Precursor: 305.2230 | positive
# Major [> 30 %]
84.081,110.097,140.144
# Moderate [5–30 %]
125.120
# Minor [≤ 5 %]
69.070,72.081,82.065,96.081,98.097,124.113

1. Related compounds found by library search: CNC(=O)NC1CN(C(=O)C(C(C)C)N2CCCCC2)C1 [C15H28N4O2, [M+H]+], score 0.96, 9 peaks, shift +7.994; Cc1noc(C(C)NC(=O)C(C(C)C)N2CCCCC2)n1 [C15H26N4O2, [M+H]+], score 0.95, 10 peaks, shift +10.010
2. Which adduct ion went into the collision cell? [M+H]+
3. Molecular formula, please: C18H28N2O2
4. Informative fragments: 84.081 = tetrahydropyridinium (piperidine type), 72.081 = valine immonium
5. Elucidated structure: CC(C)C(C(=O)NCc1cccc(CO)c1)N1CCCCC1
6. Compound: N-{[3-(hydroxymethyl)phenyl]methyl}-3-methyl-2-(piperidin-1-yl)butanamide
7. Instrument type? Bruker timsTOF Pro 2
8. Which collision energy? 60 eV
9. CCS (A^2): 176.5
